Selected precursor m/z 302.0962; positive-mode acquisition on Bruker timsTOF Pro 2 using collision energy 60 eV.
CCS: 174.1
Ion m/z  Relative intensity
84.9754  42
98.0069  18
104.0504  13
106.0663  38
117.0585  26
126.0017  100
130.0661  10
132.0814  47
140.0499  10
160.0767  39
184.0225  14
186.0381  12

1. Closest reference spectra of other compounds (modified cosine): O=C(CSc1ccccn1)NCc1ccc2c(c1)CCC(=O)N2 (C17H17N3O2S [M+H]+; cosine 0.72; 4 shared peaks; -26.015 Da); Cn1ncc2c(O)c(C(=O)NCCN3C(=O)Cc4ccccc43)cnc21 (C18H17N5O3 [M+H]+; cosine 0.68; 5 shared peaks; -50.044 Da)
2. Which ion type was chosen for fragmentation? [M+H]+
3. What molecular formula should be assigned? C15H15N3O2S
4. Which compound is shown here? 1-(3-methyl-1,2-thiazole-4-carbonyl)-1,2,3,4-tetrahydroquinoline-6-carboxamide
5. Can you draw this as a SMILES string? Cc1nscc1C(=O)N1CCCc2cc(C(N)=O)ccc21
